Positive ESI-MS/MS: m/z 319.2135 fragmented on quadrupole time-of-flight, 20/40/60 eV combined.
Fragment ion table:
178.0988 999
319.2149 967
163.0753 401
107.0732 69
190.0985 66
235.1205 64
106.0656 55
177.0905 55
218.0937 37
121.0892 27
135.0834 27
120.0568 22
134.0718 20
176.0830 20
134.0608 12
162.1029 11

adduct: [M+H]+
precursor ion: C17H27N4O2+
formula: C17H26N4O2
groups: amide; pyridine; pyrazole
smiles: CCC(C)(CC)NC(=O)COc1nn(C)c2nc(C)cc(C)c12
